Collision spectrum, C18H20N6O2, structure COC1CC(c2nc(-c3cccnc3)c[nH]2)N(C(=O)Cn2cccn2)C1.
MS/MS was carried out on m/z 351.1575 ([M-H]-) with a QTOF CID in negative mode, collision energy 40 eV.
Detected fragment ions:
243.125(0.59)
211.098(0.61)
209.083(0.12)
194.073(0.30)
184.088(1.00)
183.081(0.02)
182.073(0.30)
169.052(0.02)
